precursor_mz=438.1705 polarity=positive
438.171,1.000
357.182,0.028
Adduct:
[M+H]+
Monoisotopic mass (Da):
437.1634
Which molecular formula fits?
C21H23N7O2S
Chemical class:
Organic nitrogen compounds > Organonitrogen compounds > Amines
What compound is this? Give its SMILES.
c1cc2c(C)n(C)nc2cc1N(C)c1ccnc(Nc2ccc(C)c(S(N)(=O)=O)c2)n1
What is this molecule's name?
Pazopanib
Instrument:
Orbitrap ID-X
Energy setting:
NCE 20
